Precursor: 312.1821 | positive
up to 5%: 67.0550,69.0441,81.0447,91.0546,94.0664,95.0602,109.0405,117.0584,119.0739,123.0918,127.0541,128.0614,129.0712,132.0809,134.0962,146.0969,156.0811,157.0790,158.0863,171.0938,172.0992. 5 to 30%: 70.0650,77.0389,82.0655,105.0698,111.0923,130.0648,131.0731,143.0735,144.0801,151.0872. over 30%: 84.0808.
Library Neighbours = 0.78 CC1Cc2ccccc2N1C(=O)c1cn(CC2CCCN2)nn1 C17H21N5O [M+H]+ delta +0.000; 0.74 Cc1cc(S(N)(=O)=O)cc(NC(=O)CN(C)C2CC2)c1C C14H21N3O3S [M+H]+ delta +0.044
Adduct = [M+H]+
Candidate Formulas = C17H21N5O (+0.7 ppm), C9H25N7O3S (+2.8 ppm), C12H27FN3O3P (-8.3 ppm), C17H26FNOS (+9.4 ppm); 20 CHNOPSFCl formulas within 10 ppm
Formula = C17H21N5O
Fragments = 144.0801 C10H10N+; 131.0731 C9H9N+; 84.0808 C5H10N+
Diagnostic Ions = 91.0546 = benzyl/tropylium; 77.0389 = phenyl; 70.0650 = pyrrolinium (proline/pyrrolidine immonium)
Groups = amide, secondary amine, benzene ring, pyrrolidine
Smiles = Cc1ccc2c(c1)CCN2C(=O)c1cn(CC2CCCN2)nn1
Instrument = Bruker timsTOF Pro 2
Collision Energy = 60 eV
Ccs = 178.9
